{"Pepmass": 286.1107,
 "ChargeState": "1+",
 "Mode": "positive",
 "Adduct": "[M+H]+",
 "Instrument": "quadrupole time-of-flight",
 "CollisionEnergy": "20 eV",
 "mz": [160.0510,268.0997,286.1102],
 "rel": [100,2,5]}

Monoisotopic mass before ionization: 285.1026. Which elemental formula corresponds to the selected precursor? C14H13FN5O+. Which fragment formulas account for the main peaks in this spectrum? 160.0510 C8H6N3O+. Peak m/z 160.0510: C8H6N3O+. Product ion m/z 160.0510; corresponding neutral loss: C6H7FN2. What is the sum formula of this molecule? C14H12FN5O. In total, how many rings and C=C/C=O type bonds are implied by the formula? 11. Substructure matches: amide; pyridine; pyrazole; pyrimidine; aryl fluoride. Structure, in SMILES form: Cc1ccn2ncc(C(=O)NCc3ccc(F)cn3)c2n1. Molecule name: N-[(5-fluoropyridin-2-yl)methyl]-5-methylpyrazolo[1,5-a]pyrimidine-3-carboxamide.
